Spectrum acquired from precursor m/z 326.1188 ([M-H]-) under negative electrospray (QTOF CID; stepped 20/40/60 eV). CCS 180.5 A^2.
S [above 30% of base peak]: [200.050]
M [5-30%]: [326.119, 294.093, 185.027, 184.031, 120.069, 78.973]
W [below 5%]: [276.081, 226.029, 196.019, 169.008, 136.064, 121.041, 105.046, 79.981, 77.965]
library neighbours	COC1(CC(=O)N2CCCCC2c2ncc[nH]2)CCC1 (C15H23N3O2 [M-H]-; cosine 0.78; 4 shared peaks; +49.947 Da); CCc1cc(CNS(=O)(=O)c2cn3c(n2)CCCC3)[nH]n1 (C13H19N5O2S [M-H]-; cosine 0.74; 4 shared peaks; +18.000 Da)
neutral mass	327.1253
candidate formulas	C13H19FN5O2P (+0.1 ppm), C7H18F5N7S (-1.2 ppm), C14H21N3O4S (+2.4 ppm), C20H16F3N (+7.9 ppm); 50 CHNOPSFCl formulas within 10 ppm
formula	C14H21N3O4S
rdbe	6
smiles	CNc1ccc(S(N)(=O)=O)cc1NC(=O)CC1(OC)CCC1
name	2-(1-methoxycyclobutyl)-N-[2-(methylamino)-5-sulfamoylphenyl]acetamide
